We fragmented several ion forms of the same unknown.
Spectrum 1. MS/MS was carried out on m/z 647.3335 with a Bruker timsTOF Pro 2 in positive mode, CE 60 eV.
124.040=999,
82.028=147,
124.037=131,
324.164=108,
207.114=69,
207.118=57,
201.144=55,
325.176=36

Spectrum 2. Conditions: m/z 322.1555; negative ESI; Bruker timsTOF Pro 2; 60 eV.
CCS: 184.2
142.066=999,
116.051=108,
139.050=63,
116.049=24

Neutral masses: 323.1631 from 647.3335 as [2M+H]+, 323.1628 from 322.1555 as [M-H]-.
Q: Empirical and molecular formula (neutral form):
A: C19H21N3O2
Q: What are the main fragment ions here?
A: from the [M-H]- precursor, 142.066 C10H8N-; 139.050 C6H7N2O2-; 116.051 C8H6N-
Q: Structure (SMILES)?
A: Cc1noc(C)c1C(=O)N1CCC(c2c[nH]c3ccccc23)CC1
